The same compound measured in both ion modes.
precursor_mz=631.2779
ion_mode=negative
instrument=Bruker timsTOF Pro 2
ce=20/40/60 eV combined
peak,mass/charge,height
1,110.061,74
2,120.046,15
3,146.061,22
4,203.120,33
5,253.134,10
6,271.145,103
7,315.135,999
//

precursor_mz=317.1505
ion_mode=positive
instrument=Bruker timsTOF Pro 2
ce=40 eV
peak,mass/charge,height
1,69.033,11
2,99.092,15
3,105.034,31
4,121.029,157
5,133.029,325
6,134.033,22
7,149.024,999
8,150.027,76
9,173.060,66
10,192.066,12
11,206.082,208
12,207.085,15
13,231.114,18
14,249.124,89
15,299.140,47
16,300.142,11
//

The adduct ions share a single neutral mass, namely 316.1426 from 631.2779 as [2M-H]-, 316.1432 from 317.1505 as [M+H]+.
Identify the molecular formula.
C17H20N2O4
Which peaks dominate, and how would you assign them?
from the [2M-H]- precursor, 315.135 C17H19N2O4-, 271.145 C16H19N2O2-, 203.120 C12H15N2O-, 110.061 C6H8NO-
Q: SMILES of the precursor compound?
O=C(O)c1cccc(C(=O)N2CCCN(C(=O)C3CC3)CC2)c1
